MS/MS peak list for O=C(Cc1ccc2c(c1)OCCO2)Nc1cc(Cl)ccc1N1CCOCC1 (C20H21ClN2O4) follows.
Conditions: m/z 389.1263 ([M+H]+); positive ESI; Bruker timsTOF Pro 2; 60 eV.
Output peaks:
77.0385 120
91.0547 58
93.0704 55
103.0546 31
105.0338 73
121.0652 112
123.0445 204
131.0495 49
132.0681 30
149.0602 999
CCS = 191.1
